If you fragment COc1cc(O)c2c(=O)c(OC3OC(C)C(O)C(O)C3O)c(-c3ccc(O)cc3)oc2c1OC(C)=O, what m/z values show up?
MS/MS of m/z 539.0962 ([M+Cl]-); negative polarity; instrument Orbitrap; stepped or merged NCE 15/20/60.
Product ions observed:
221.008:2
255.029:10
271.023:23
272.031:5
282.015:3
299.018:100
300.026:25
314.041:6
341.028:6
356.051:2
357.059:20
503.117:31
